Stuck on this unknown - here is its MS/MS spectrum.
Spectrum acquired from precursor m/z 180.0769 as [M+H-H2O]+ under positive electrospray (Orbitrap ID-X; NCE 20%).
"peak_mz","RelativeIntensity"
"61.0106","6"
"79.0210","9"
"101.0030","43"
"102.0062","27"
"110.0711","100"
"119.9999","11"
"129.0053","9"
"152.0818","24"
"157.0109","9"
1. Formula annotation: C8H11N3O3
2. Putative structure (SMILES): CC(=O)NC(Cc1cnc[nH]1)C(=O)O
3. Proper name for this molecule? N-Acetyl-L-histidine
